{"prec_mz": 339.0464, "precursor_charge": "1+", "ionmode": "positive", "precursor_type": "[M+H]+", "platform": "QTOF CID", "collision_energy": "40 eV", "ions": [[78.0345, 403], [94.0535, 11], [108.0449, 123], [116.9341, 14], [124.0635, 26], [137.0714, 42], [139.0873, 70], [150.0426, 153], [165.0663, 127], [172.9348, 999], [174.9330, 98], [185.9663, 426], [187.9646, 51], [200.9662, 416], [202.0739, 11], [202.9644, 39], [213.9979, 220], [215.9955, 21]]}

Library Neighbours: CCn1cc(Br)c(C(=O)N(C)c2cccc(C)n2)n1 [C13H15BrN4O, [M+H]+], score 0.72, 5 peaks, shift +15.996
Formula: C13H15BrN4O2
Smiles: c1(Br)cnn(CC)c1C(=O)N(C)c1ncccc1OC
